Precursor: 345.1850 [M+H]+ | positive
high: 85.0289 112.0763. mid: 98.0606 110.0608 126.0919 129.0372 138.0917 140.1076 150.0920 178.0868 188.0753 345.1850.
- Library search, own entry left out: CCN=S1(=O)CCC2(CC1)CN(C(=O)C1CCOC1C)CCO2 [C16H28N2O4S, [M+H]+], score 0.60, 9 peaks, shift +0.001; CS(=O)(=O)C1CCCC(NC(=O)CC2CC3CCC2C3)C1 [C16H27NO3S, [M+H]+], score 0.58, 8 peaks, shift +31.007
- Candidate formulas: C17H24N6S (-1.7 ppm), C16H28N2O4S (+2.2 ppm), C14H25FN6OS (-5.0 ppm), C15H27F3O5 (-9.7 ppm); 52 CHNOPSFCl formulas within 10 ppm
- Predicted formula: C16H28N2O4S
- Seeing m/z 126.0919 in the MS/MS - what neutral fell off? C9H17NO3S
- Which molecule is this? 4-(2-ethoxycyclopropanecarbonyl)-9-(ethylimino)-1-oxa-9lambda6-thia-4-azaspiro[5.5]undecan-9-one
- Suggested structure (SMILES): CCN=S1(=O)CCC2(CC1)CN(C(=O)C1CC1OCC)CCO2
- MS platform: Bruker timsTOF Pro 2
- CE: 40 eV
- CCS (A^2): 184.8
